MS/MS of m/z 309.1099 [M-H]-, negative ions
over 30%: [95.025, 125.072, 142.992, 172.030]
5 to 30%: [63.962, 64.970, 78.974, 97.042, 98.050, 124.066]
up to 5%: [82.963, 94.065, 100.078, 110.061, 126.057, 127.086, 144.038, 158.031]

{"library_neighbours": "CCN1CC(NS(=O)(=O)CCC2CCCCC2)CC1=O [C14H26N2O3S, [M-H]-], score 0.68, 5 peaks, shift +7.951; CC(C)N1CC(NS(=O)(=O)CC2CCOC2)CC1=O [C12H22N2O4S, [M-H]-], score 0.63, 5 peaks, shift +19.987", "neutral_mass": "310.1163", "formula": "C12H20F2N2O3S", "fragments": "172.030 C6H8N2O2S-, 142.992 C4H3N2O2S-, 125.072 C6H9N2O-, 95.025 C4H3N2O-, 78.974 HNO2S-", "rdbe": "3", "smiles": "CCN1CC(NS(=O)(=O)CC2CCCC2(F)F)CC1=O", "instrument": "Bruker timsTOF Pro 2", "collision_energy": "60 eV", "ccs": "170.3"}
